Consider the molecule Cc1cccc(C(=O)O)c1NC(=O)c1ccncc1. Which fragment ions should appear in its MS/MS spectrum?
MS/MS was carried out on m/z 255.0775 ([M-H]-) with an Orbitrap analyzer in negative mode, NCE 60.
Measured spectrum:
* 41.998 26 CNO-
* 92.050 50 C6H6N-
* 132.045 37 C8H6NO-
* 181.076 100 C12H9N2-
* 183.092 43 C12H11N2-
* 193.076 28 C13H9N2-
